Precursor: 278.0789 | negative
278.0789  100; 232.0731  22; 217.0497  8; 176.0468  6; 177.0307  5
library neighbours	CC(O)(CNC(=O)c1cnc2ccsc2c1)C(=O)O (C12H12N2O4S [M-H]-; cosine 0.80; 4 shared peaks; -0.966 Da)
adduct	[M-H]-
formula	C12H13N3O5
fragments	232.0731 C11H10N3O3-; 176.0468 C8H6N3O2-
groups	carboxylic acid, amide, alcohol, pyridine
smiles	Cc1noc2ncc(C(=O)NCC(C)(O)C(=O)O)cc12
instrument	Orbitrap ID-X
collision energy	NCE 20
